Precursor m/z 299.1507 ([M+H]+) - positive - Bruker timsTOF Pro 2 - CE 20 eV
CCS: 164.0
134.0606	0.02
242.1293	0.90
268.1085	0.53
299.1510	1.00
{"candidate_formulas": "C8H20ClFN8O (+0.5 ppm), C16H18N4O2 (+1.5 ppm), C11H21F3N4S (-1.6 ppm), C16H26OS2 (+3.1 ppm), C13H24F2O3S (+6.7 ppm); 28 CHNOPSFCl formulas within 10 ppm", "formula": "C16H18N4O2", "smiles": "CNC(=O)Nc1ccc(NC(=O)CCc2cccnc2)cc1", "name": "N-{4-[(methylcarbamoyl)amino]phenyl}-3-(pyridin-3-yl)propanamide"}
